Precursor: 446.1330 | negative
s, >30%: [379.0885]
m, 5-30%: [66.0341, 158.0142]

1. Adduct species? [M-H]-
2. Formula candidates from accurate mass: C20H25N5O3S2 (+0.9 ppm), C14H28Cl2FN7O2S (+3.7 ppm), C10H23F6N9S2 (-4.3 ppm); 119 CHNOPSFCl formulas within 5 ppm
3. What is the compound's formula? C20H25N5O3S2
4. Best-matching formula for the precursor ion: C20H24N5O3S2-
5. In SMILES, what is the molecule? Cc1n[nH]c(C)c1S(=O)(=O)N1CCN(C(=O)CC(c2ccsc2)n2cccc2)CC1
6. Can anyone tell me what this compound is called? EiM08-39276
7. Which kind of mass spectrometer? Orbitrap ID-X
8. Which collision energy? NCE 30%
